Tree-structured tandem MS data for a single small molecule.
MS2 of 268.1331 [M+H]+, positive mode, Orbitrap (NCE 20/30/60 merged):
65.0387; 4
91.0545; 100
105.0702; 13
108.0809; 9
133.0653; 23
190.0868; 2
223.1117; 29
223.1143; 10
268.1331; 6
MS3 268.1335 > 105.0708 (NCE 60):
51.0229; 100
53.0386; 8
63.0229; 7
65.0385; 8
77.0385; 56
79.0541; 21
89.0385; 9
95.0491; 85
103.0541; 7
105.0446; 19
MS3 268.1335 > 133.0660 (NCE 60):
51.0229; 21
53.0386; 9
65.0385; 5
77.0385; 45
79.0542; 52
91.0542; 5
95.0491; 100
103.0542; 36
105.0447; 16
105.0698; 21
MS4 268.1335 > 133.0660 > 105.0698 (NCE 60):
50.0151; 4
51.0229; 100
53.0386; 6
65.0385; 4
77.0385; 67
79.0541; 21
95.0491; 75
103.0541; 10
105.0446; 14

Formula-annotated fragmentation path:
C17H18NO2+ -(C9H9NO2)-> C8H9+
Molecular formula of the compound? C17H17NO2. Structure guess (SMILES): O=C(NCc1ccccc1)C1CCOc2ccccc21.
